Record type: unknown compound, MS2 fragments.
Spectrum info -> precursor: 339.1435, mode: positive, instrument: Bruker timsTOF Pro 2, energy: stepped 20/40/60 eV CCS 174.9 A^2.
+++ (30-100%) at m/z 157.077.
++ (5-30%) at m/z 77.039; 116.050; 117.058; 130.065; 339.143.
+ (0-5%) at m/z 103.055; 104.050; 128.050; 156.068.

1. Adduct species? [M+H]+
2. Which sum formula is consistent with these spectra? C16H17F3N4O
3. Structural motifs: amide, tertiary amine, benzene ring, pyrrolidine, pyrazole, trifluoromethyl
4. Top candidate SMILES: C(F)(F)(F)C1CN(Cc2ccn(-c3ccccc3)n2)CC1C(N)=O
